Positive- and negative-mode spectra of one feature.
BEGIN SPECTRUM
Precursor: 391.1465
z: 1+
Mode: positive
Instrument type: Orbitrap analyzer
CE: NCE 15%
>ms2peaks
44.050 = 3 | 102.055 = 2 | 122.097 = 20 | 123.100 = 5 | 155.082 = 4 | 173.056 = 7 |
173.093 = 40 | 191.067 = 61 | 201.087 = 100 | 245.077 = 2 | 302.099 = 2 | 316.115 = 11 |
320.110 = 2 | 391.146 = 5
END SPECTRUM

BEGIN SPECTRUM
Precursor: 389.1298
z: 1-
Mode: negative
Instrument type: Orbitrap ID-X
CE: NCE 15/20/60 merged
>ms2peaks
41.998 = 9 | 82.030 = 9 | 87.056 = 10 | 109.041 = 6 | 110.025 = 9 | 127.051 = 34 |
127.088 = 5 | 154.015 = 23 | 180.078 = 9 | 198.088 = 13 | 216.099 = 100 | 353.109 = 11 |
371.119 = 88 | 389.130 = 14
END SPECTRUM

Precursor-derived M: 390.1392 from 391.1465 as [M+H]+; 390.1371 from 389.1298 as [M-H]-.
1. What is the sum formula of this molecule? C14H22N4O9
2. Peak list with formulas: from the [M-H]- precursor, 371.119 C14H19N4O8-; 216.099 C8H14N3O4-; 198.088 C8H12N3O3-; 154.015 C6H4NO4-; 127.051 C5H7N2O2-
3. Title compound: Epitalon
4. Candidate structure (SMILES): CC(N)C(=O)NC(CCC(=O)O)C(=O)NC(CC(=O)O)C(=O)NCC(=O)O
